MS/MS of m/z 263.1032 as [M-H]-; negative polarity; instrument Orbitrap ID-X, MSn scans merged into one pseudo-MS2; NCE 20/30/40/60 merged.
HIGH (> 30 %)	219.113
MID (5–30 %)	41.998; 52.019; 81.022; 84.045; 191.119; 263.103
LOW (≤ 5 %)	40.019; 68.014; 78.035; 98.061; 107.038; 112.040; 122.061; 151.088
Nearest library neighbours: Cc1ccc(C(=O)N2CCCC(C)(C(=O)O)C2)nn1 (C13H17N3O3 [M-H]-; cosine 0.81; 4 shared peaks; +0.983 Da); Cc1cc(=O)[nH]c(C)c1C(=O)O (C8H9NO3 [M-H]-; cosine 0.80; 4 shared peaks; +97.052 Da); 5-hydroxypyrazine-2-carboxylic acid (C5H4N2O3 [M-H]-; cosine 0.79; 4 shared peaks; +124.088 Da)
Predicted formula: C13H16N2O4
Fragment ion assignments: 219.113 C12H15N2O2-; 191.119 C11H15N2O-; 84.045 C4H6NO-; 81.022 C4H3NO-; 78.035 C5H4N-; 52.019 C3H2N-; 41.998 CNO-; 40.019 C2H2N-
What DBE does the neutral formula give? 7
Give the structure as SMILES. O=C(O)c1ncoc1C1CCCN(C(=O)C2CC2)C1
